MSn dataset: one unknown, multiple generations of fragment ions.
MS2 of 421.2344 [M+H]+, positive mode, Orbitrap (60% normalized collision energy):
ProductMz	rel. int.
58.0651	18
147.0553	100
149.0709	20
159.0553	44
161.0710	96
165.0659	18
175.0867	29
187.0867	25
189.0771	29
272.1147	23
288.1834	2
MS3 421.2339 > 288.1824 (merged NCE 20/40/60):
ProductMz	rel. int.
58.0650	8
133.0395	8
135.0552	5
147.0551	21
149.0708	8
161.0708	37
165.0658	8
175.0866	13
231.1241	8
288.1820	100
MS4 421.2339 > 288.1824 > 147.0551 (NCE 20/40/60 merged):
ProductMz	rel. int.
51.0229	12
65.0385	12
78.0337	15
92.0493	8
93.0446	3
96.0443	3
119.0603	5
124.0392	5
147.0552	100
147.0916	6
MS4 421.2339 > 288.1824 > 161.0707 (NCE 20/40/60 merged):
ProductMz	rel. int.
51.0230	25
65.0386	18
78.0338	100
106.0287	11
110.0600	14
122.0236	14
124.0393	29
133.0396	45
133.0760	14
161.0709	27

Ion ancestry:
C23H29N6O2+ -(C8H7NO)-> C15H22N5O+ -(C7H15N3)-> C8H7N2O+
C23H29N6O2+ -(C8H7NO)-> C15H22N5O+ -(C6H13N3)-> C9H9N2O+
Formula	C23H28N6O2
Smiles	CC(C)c1noc(-c2cccnc2N2CCCN(C(=O)NCc3ccccc3)CC2)n1
Name	N-BENZYL-4-{3-[3-(PROPAN-2-YL)-1,2,4-OXADIAZOL-5-YL]PYRIDIN-2-YL}-1,4-DIAZEPANE-1-CARBOXAMIDE
